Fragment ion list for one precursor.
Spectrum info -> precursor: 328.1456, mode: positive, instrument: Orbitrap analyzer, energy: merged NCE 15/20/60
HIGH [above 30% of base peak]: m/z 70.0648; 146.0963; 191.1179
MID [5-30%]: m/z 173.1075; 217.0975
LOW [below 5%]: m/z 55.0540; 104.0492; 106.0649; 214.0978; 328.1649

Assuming [M+H]+, subtracting the adduct gives 328.1456 - 1.0073 = 327.1383 Da for the neutral.
Elemental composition C18H18FN3O2 (+0.1 ppm, RDBE 11), picked from 22 formulas within 5 ppm.
Major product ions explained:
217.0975 C12H13N2O2+, loss of C6H6FN
191.1179 C11H15N2O+, loss of C7H4FNO
173.1075 C11H13N2+, loss of C7H6FNO2
146.0963 C10H12N+, loss of C8H7FN2O2
104.0492 C7H6N+, loss of C11H13FN2O2
70.0648 C4H8N+, loss of C14H11FN2O2
55.0540 C4H7+, loss of C14H12FN3O2
Here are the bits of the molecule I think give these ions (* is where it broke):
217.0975 *C(=O)NC1CCCN(c2ccccc2)C1=O
191.1179 *NC1CCCN(c2ccccc2)C1=O
104.0492 *CN(*)c1ccccc1
Note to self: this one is O=C(Nc1cccc(F)c1)NC1CCCN(c2ccccc2)C1=O, C18H18FN3O2.
